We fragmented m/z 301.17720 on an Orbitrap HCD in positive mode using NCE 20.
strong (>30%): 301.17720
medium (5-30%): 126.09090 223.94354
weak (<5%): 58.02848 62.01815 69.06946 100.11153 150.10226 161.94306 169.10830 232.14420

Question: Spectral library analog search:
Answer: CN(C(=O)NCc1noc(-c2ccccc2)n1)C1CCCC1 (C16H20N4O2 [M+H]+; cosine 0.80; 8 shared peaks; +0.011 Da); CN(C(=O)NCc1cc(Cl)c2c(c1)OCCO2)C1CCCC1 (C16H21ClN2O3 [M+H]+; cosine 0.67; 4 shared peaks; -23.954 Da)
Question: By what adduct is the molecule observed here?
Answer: [M+H]+
Question: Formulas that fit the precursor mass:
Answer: C15H20N6O (+0.2 ppm), C17H23F3O (-0.6 ppm), C7H22ClFN10 (-0.7 ppm); 10 CHNOPSFCl formulas within 5 ppm
Question: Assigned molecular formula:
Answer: C15H20N6O
Question: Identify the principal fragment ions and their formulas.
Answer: 69.06946 C5H9+
Question: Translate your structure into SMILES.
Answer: Cc1cc(NCC2CCC(c3ncn[nH]3)O2)nc(C2CC2)n1
